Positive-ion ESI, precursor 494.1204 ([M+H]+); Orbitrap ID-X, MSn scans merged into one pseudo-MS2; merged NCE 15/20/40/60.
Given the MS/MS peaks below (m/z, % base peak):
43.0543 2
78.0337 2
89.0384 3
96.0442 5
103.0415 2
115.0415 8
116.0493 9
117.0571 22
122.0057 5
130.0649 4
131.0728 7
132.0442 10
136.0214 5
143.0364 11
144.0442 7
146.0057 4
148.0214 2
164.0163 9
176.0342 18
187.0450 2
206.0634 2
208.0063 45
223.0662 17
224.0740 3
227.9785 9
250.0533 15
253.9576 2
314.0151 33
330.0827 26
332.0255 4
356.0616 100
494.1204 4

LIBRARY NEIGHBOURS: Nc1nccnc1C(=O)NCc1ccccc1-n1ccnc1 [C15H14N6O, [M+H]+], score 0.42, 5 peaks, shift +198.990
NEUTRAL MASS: 493.1141
CANDIDATE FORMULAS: C22H24FN3O5S2 (-2.1 ppm), C18H23ClF6N3O2P (+2.2 ppm), C17H22ClF2N7O4S (+4.2 ppm), C16H22F2N7O5PS (+4.5 ppm); 211 CHNOPSFCl formulas within 5 ppm
FORMULA: C22H24FN3O5S2
SMILES: CCCS(=O)(=O)c1c(S(=O)(=O)CCC)c2ccccn2c1C(=O)NN=Cc1cccc(F)c1
